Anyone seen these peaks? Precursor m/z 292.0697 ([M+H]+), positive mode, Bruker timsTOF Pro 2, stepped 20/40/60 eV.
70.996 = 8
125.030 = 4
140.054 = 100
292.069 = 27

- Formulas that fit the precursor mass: C6H15F2N5O2S2 (-3.8 ppm), C12H13N5S2 (+4.1 ppm), C8H18FNO5S2 (+4.7 ppm), C10H14ClF4NO2 (-8.6 ppm); 50 CHNOPSFCl formulas within 10 ppm
- Which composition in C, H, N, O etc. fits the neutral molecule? C12H13N5S2
- Peak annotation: 140.054 C7H10NS+; 125.030 C6H7NS+
- Structure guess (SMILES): CCCc1nc(CSc2ncc(C#N)c(N)n2)cs1
